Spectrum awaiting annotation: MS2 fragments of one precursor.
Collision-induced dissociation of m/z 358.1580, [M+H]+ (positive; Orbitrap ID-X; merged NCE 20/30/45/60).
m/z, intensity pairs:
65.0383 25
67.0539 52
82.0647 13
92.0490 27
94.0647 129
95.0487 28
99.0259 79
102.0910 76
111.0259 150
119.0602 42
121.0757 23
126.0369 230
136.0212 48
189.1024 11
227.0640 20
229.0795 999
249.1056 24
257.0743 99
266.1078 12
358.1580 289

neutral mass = 357.1511
precursor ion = C19H24N3O2S+
fragments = 229.0795 C13H13N2S+; 126.0369 C6H8NS+; 94.0647 C6H8N+
formula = C19H23N3O2S
rdbe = 10
groups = amide, aniline nitrogen, benzene ring, morpholine, thiazole
smiles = CC1CN(C(=O)C2CCCc3sc(Nc4ccccc4)nc32)CCO1
